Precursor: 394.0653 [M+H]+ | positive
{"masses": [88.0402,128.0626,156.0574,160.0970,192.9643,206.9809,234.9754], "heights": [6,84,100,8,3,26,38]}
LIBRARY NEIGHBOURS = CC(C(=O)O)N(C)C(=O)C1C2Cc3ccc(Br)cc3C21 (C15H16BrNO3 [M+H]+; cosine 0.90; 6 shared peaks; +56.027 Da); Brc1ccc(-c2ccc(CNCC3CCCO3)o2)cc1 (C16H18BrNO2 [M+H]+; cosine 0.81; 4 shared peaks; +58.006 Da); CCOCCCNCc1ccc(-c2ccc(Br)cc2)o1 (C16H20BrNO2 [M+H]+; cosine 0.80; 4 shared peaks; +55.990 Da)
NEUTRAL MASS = 393.0576
FORMULA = C18H20BrNO4
SMILES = O=C(O)CN(C(=O)C1C2Cc3c(Br)cccc3C21)C1CCOCC1
INSTRUMENT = Bruker timsTOF Pro 2
COLLISION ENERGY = 40 eV
CCS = 184.1
